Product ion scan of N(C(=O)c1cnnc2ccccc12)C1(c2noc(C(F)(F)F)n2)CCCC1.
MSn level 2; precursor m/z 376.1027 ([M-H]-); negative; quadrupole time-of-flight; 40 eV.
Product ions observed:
197.0472 = 0.37; 136.9971 = 1.00 C3F3N2O-; 129.0461 = 0.13 C8H5N2-; 112.0018 = 0.09; 101.0397 = 0.04; 86.9999 = 0.06; 68.9965 = 0.06 CF3-
